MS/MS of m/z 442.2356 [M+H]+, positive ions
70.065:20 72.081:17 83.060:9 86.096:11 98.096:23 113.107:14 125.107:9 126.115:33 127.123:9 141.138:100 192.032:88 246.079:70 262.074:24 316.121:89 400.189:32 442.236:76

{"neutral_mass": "441.2295", "candidate_formulas": "C17H28F5N7O (+1.8 ppm), C24H32ClN5O (-2.8 ppm), C17H31N9O3S (+2.9 ppm), C21H35N3O5S (-3.2 ppm); 53 CHNOPSFCl formulas within 5 ppm", "formula": "C24H32ClN5O", "smiles": "CC(C)N1CCN(CC#CCOC2CCN(c3ncnc4ccc(Cl)cc34)CC2)CC1", "instrument": "Orbitrap ID-X", "collision_energy": "NCE 45%"}
